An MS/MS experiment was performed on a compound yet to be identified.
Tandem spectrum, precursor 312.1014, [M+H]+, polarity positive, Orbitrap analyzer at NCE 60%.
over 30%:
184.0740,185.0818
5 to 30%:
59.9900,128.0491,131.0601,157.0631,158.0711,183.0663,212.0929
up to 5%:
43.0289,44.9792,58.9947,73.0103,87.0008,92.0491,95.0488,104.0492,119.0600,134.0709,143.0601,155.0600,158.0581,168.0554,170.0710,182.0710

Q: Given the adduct [M+H]+, what is the neutral mass? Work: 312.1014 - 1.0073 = 311.0941 Da.
Mass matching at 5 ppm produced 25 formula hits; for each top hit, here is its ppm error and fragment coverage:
C11H11F2N7O2 -0.3 ppm, 93%
C12H15FN5O2P -2.0 ppm, 94%
C14H13N7S -3.8 ppm, 98%
m/z 44.9792 unexplained by C12H15FN5O2P; explained by C14H13N7S as CHS+.
Chosen: C14H13N7S. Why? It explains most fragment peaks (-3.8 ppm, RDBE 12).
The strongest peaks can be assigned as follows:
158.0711 C9H8N3+, loss of C5H6N4S
157.0631 C9H7N3+, loss of C5H7N4S
143.0601 C9H7N2+, loss of C5H7N5S
128.0491 C9H6N+, loss of C5H8N6S
Annotation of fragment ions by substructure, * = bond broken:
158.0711 *c1cnn(-c2ccccc2)c1N
157.0631 *c1cnn(-c2ccccc2)c1N
143.0601 *c1cnn(-c2ccccc2)c1*
These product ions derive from CC1=Nn2c(nnc2-c2cnn(-c3ccccc3)c2N)SC1, molecular formula C14H13N7S.
